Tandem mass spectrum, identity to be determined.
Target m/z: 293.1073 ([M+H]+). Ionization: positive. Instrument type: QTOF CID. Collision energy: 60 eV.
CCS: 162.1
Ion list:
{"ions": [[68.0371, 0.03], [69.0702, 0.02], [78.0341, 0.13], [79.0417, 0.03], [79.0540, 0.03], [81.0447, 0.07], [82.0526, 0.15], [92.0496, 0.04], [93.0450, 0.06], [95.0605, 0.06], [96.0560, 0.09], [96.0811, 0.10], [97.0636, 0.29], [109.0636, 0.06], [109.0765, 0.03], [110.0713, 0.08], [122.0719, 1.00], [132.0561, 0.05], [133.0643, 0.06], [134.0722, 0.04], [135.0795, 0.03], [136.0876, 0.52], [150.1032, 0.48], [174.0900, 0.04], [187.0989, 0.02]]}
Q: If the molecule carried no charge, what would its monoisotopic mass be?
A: 292.0994
Q: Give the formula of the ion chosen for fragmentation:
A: C13H17N4O2S+
Q: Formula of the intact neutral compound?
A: C13H16N4O2S
Q: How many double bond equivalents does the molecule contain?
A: 8
Q: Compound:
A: 2-({5H,6H,7H,8H,9H-[1,2,4]triazolo[4,3-a]azepin-3-yl}methanesulfonyl)pyridine
Q: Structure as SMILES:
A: O=S(=O)(Cc1nnc2n1CCCCC2)c1ccccn1
